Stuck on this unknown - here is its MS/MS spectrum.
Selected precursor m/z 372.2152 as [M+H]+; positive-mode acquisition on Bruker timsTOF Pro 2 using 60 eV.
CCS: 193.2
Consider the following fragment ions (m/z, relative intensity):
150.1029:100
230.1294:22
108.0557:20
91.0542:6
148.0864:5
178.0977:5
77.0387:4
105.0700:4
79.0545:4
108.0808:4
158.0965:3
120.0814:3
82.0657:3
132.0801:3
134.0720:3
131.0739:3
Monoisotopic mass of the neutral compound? 371.2070. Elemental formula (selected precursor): C18H26N7O2+. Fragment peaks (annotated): 230.1294 C13H16N3O+; 150.1029 C8H12N3+; 148.0864 C8H10N3+; 108.0557 C5H6N3+; 91.0542 C7H7+. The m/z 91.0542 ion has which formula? C7H7+. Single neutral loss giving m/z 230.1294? C5H10N4O. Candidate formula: C18H25N7O2. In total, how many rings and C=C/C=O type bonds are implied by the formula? 10. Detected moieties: amide, lactam, tertiary amine, piperidine, pyrazole. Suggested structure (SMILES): C1CCC(N2CCCC(c3cc(C(N)=O)[nH]n3)C2)C(=O)N1c1cnn(C)c1. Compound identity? 3-[1'-(1-methyl-1H-pyrazol-4-yl)-2'-oxo-[1,3'-bipiperidin]-3-yl]-1H-pyrazole-5-carboxamide.
